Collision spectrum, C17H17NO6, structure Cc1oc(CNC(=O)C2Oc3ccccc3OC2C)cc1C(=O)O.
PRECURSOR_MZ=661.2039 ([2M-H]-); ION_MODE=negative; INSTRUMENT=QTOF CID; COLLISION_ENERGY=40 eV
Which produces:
m/z | 81.0209 | 109.0288 | 110.0621 | 192.0674 | 286.1050 | 330.0972
rel. int. | 2 | 8 | 27 | 2 | 2 | 100
Ion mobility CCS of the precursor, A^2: 254.5
